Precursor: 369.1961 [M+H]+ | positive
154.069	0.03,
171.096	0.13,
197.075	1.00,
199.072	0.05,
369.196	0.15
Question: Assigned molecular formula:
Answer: C17H28N4O3S
Question: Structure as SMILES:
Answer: O=C(OCC)N1CCC(NC(=O)NCCc2nc(CC)c(C)s2)CC1
Question: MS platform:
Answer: Bruker timsTOF Pro 2
Question: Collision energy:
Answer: 20 eV
Question: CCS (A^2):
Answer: 197.7
